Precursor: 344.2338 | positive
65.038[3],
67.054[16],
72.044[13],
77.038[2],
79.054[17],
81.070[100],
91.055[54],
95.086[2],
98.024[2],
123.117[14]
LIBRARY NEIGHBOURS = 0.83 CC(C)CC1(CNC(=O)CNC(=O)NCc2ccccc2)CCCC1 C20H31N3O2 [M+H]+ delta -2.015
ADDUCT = [M+H]+
FORMULA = C20H29N3O2
GROUPS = amide, urea, benzene ring
SMILES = CC(NC(=O)CCNC(=O)NCc1ccccc1)C1CC2CCC1C2
INSTRUMENT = Bruker timsTOF Pro 2
COLLISION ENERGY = 60 eV
CCS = 193.5
